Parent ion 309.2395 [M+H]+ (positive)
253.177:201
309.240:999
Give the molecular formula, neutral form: C15H28N6O. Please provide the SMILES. CCC(C)Nc1nc(NC(C)(C)C)nc(N2CCOCC2)n1. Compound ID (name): N~2~-(sec-butyl)-N~4~-(tert-butyl)-6-(4-morpholinyl)-1,3,5-triazine-2,4-diamine. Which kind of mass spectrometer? Orbitrap ID-X. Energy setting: NCE 20%.
